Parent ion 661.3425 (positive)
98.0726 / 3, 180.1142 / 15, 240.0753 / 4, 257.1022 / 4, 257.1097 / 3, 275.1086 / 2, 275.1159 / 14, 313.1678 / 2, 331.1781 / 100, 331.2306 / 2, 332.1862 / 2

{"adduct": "[2M+H]+", "neutral_mass": "330.1692", "formula": "C17H22N4O3", "fragments": "331.1781 C17H23N4O3+, 240.0753 C13H10N3O2+, 180.1142 C9H14N3O+", "smiles": "n1cc(NC(=O)NCc2cccc(C(=O)O)c2)c(C)n1C(C)CC", "name": "3-[({[1-(butan-2-yl)-5-methyl-1H-pyrazol-4-yl]carbamoyl}amino)methyl]benzoic acid", "instrument": "Bruker timsTOF Pro 2", "collision_energy": "40 eV", "ccs": "255.0"}
